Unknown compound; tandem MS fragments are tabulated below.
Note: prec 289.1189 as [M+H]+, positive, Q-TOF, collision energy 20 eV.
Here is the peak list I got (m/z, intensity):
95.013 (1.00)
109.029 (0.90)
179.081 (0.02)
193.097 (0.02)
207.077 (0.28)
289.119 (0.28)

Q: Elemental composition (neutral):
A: C15H16N2O4
Q: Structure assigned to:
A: 1-(furan-3-carbonyl)-4-(3-methylfuran-2-carbonyl)piperazine
Q: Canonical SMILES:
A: Cc1ccoc1C(=O)N1CCN(C(=O)c2ccoc2)CC1
